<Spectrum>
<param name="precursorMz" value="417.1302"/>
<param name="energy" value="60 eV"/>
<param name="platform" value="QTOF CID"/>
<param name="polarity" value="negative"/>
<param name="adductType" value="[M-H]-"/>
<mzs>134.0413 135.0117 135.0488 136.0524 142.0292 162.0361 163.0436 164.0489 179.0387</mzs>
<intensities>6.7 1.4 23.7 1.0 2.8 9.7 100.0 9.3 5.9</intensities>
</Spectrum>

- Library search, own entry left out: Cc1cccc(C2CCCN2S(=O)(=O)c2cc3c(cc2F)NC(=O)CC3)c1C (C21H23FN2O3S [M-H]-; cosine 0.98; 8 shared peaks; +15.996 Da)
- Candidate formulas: C15H19N10O3P (-1.1 ppm), C21H23FN2O4S (+2.9 ppm), C17H28ClN4O2PS (+3.7 ppm), C11H27N6O7PS (-5.9 ppm), C15H28F2N2O5S2 (-7.9 ppm); 204 CHNOPSFCl formulas within 10 ppm
- Write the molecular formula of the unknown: C21H23FN2O4S
- Identified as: 6-{[2-(4-ethoxyphenyl)pyrrolidin-1-yl]sulfonyl}-7-fluoro-1,2,3,4-tetrahydroquinolin-2-one
- What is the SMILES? CCOc1ccc(C2CCCN2S(=O)(=O)c2cc3c(cc2F)NC(=O)CC3)cc1
